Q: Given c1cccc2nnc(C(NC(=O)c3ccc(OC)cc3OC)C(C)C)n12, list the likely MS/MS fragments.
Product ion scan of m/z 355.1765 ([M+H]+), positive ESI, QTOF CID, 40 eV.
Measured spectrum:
strong (> 30 %): [165.0555 [C9H9O3+]]
medium (5–30 %): [120.0561 [C6H6N3+]; 174.1034 [C10H12N3+]]
weak (≤ 5 %): [93.0450]
CCS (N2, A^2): 188.2
